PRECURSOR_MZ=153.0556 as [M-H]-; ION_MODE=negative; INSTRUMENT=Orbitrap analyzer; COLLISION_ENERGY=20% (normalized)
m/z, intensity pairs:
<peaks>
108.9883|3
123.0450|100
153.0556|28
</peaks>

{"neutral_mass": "154.0630", "candidate_formulas": "C6H12F2S (+0.6 ppm), C8H10O3 (-0.8 ppm), C3H11ClN4O (+4.8 ppm)", "formula": "C8H10O3", "rdbe": "4", "np_class": "Shikimates and Phenylpropanoids > Phenylethanoids (C6-C2) > Phenylethanoids", "name": "Hydroxytyrosol", "smiles": "OCCc1ccc(O)c(O)c1", "main_family": "Oleaceae"}
